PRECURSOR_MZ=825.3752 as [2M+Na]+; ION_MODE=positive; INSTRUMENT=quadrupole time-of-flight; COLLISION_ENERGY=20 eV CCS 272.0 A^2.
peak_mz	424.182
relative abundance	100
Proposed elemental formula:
C19H26F3N3O3
